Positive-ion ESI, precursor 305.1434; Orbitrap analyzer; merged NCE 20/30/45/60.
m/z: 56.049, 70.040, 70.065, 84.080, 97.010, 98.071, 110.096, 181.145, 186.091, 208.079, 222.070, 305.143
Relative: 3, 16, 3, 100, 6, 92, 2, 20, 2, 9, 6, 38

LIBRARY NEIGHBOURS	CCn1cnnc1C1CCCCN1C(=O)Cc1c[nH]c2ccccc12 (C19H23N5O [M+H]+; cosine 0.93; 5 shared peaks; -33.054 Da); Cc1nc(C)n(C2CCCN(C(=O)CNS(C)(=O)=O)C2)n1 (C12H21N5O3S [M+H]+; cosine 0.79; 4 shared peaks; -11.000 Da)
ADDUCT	[M+H]+
NEUTRAL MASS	304.1358
FORMULA	C15H20N4OS
FRAGMENTS	181.145 C9H17N4+, 98.071 C4H8N3+, 84.080 C5H10N+
RDBE	8
SMILES	CCn1cnnc1C1CCCCN1C(=O)Cc1ccsc1
NAME	1-[2-(4-ETHYL-4H-1,2,4-TRIAZOL-3-YL)PIPERIDIN-1-YL]-2-(THIOPHEN-3-YL)ETHAN-1-ONE
